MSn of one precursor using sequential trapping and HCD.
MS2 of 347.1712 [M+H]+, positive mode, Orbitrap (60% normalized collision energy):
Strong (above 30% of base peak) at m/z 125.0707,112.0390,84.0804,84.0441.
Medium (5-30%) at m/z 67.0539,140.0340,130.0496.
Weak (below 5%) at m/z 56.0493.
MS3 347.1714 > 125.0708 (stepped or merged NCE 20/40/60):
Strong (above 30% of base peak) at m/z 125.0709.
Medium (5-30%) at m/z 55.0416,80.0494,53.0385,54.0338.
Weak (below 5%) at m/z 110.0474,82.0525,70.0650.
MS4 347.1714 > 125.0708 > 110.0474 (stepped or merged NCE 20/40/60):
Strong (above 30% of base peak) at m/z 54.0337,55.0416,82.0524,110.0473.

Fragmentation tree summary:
C17H23N4O4+ -(C11H14N2O3)-> C6H9N2O+ -(CH3)-> C5H6N2O+
Formula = C17H22N4O4
Smiles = CCc1cnc(OC2CCN(C(=O)CN3C(=O)CCC3=O)CC2)nc1
